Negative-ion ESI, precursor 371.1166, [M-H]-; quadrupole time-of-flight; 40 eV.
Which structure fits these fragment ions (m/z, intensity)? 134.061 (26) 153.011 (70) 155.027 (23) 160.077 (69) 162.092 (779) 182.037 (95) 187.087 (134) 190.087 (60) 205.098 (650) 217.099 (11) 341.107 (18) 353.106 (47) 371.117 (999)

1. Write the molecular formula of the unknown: C20H21ClN2O3
2. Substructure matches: amide; benzene ring; pyridine; aryl chloride
3. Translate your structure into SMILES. Clc1cc2c(c(CNC(=O)c3cc4c([nH]c3=O)CCCCC4)c1)OCC2
